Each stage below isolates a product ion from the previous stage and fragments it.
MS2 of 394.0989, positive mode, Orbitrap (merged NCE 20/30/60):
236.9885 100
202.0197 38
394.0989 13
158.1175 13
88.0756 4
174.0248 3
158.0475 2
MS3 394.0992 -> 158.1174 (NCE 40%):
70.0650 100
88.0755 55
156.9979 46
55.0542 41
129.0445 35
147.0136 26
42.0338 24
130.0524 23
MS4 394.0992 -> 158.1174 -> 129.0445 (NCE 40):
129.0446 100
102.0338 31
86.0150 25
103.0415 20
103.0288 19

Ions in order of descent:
C18H21ClN3O3S+ -(C10H5ClN2OS)-> C8H16NO2+
Q: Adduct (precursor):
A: [M+H]+
Q: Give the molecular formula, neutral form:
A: C18H20ClN3O3S
Q: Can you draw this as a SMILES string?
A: CC1CN(C(=O)Nc2cccnc2-c2ccc(Cl)s2)CC2(CCOC2)O1
